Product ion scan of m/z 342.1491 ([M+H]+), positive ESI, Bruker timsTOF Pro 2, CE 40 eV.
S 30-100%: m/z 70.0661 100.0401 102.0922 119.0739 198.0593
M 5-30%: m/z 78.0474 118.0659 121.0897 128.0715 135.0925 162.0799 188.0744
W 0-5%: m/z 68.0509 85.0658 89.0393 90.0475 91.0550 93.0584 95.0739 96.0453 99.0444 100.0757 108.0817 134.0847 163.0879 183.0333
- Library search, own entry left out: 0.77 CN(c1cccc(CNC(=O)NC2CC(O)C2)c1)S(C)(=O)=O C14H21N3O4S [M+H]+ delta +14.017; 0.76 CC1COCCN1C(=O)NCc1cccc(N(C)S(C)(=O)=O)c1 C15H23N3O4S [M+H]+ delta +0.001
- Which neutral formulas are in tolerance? C13H17F2N7O2 (+1.9 ppm), C15H23N3O4S (+2.6 ppm), C12H22ClF2N5O2 (-3.5 ppm), C17H24ClNO4 (+7.1 ppm); 54 CHNOPSFCl formulas within 10 ppm
- Composition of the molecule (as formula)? C15H23N3O4S
- For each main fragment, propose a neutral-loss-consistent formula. 198.0593 C9H12NO2S+; 102.0922 C5H12NO+; 100.0401 C4H6NO2+
- Peaks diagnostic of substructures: 70.0661 = pyrrolinium (proline/pyrrolidine immonium)
- SMILES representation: COC1CCN(C(=O)NCc2cccc(N(C)S(C)(=O)=O)c2)C1
